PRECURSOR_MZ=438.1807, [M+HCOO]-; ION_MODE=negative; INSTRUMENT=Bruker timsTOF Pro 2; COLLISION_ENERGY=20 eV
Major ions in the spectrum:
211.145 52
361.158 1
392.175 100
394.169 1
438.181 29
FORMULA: C20H28ClN3O3
GROUPS: amide, urea, benzene ring, aryl chloride
SMILES: CC(=O)N1CCN(C(=O)NCCc2cccc(Cl)c2)CCC12CCOCC2
